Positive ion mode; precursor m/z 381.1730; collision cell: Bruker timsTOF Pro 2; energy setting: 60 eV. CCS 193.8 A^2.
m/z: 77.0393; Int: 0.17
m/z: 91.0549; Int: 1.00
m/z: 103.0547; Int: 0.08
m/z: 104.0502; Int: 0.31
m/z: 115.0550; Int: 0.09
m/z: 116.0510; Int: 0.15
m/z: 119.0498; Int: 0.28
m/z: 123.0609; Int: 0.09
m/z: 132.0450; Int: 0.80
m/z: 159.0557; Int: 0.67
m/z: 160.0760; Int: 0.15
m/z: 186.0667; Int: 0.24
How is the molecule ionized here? [M+H]+. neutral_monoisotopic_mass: 380.1649. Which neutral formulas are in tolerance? C15H26ClF5N2O (+0.9 ppm), C21H21FN4O2 (+2.3 ppm), C15H28F4O4S (+3.4 ppm); 94 CHNOPSFCl formulas within 10 ppm. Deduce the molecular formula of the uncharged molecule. C21H21FN4O2. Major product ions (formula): 186.0667 C10H8N3O+; 160.0760 C10H10NO+; 123.0609 C8H8F+; 103.0547 C8H7+. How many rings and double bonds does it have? 13. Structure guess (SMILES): Cc1cc(C2CN(C(=O)c3ccccc3Cn3cncn3)CCO2)ccc1F.
